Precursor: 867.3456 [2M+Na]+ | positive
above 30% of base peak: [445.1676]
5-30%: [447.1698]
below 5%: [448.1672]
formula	C23H26N4O2S
precursor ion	C46H52N8NaO4S2+
instrument	Bruker timsTOF Pro 2
collision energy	40 eV
ccs	284.8
